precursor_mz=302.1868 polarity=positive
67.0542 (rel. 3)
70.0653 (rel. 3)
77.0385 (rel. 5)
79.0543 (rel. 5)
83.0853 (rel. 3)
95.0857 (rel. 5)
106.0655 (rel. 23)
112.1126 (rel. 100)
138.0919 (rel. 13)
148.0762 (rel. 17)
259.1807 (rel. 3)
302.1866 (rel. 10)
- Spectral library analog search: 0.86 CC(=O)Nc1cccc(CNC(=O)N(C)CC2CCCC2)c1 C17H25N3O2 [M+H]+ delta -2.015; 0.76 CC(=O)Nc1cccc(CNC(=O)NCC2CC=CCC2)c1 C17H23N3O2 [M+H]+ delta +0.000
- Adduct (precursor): [M+H]+
- From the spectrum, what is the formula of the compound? C17H23N3O2
- For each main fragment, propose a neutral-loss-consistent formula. 148.0762 C9H10NO+, 112.1126 C7H14N+, 106.0655 C7H8N+
- What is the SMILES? C=CC1CCN(C(=O)NCc2cccc(NC(C)=O)c2)CC1
- Instrument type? Bruker timsTOF Pro 2
- CE: stepped 20/40/60 eV
- Collision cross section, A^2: 169.0
